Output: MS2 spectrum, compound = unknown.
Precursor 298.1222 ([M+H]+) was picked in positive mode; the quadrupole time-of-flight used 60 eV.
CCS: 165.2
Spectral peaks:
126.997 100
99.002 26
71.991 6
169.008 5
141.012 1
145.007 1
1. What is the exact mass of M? 297.1147
2. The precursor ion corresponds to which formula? C13H20N3O3S+
3. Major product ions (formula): 169.008 C6H5N2O2S+; 126.997 C4H3N2OS+; 99.002 C3H3N2S+
4. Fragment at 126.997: C4H3N2OS+
5. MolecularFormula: C13H19N3O3S
6. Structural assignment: COC1CCCN(C(=O)c2csc(NC(C)=O)n2)CC1
